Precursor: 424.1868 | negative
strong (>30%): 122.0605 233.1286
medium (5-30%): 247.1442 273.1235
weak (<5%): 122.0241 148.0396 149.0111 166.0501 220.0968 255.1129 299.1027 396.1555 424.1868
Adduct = [M-H]-
Candidate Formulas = C17H28N7O4P (+0.1 ppm), C15H32Cl2F3N5O (+1.1 ppm), C23H27N3O5 (-2.3 ppm), C23H33ClFNOS (-3.4 ppm), C20H37Cl2NO2S (+4.4 ppm); 61 CHNOPSFCl formulas within 5 ppm
Formula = C23H27N3O5
Smiles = O=C(Cn1c2c(c(=O)n(C3CCCCC3)c1=O)CCC2)Nc1ccc2c(c1)OCCO2
Instrument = Orbitrap ID-X
Collision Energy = NCE 45
